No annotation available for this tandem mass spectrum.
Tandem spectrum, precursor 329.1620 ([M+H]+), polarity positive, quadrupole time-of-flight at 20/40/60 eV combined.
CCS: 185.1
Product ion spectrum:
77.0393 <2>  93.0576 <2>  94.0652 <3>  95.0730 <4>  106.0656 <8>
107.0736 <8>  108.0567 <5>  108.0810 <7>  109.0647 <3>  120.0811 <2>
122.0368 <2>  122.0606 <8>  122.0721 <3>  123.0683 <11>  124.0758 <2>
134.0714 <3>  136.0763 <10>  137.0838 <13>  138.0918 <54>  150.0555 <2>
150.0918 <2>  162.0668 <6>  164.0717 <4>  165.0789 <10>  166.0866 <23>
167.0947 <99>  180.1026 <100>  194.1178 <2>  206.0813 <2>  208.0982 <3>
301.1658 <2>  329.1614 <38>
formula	C17H20N4O3
smiles	c1c(-c2cc(CN(C)c3cc(OC)cc(OC)c3)on2)cnn1C
